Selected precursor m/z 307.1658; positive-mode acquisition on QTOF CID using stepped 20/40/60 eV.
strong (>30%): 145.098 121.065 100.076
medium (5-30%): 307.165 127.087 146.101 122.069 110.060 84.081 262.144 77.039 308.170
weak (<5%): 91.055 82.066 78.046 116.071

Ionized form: [M+H]+. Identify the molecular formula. C16H22N2O4. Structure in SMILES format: c1cc(CCC(=O)N2CCCC(O)(C(N)=O)C2)ccc1OC.
